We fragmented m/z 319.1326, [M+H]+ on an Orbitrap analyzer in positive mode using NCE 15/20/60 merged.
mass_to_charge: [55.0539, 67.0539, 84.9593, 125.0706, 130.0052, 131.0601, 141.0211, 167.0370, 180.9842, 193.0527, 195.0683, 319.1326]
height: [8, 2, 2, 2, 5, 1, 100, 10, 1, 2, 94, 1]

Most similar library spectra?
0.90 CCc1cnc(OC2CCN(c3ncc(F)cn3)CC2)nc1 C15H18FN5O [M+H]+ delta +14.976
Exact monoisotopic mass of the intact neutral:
318.1247
What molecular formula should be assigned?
C16H19ClN4O
Q: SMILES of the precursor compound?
CCc1cnc(OC2CCN(c3ncccc3Cl)CC2)nc1
